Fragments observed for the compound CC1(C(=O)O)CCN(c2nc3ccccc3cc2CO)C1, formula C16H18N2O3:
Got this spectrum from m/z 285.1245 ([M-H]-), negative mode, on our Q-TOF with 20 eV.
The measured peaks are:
143.0622 264
173.0720 284
211.1236 24
239.1182 58
241.1348 999
255.1140 23
285.1254 651
Ion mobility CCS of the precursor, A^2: 170.2
